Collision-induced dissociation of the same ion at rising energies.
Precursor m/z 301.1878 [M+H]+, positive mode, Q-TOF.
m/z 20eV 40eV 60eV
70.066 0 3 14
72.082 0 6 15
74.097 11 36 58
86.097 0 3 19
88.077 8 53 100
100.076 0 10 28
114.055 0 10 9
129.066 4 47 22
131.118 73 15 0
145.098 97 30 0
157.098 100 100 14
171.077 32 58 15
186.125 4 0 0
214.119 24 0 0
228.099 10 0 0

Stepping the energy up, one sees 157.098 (C7H13N2O2+) lose its lead to 88.077 (C4H10NO+).
1. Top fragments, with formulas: 214.119 C9H16N3O3+, 171.077 C7H11N2O3+, 157.098 C7H13N2O2+, 145.098 C6H13N2O2+, 131.118 C6H15N2O+, 129.066 C5H9N2O2+, 114.055 C5H8NO2+, 100.076 C5H10NO+
2. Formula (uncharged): C13H24N4O4
3. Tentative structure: CCN(CC)C(=O)CNC(=O)NCC(=O)N1CCOCC1
